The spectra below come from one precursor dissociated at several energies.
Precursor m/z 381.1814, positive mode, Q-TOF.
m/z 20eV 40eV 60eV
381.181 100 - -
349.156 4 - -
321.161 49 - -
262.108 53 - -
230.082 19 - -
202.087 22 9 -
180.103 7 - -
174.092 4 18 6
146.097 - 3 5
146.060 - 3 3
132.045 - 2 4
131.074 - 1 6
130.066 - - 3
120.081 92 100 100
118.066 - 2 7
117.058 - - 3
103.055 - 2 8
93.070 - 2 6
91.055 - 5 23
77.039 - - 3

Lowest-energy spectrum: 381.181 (C22H25N2O4+) on top. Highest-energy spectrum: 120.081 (C8H10N+) on top.
1. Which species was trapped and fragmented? [M+H]+
2. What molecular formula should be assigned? C22H24N2O4
3. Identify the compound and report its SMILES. COC(=O)C(Cc1ccccc1)NC(=O)C1CC(=O)N(c2ccc(C)cc2)C1
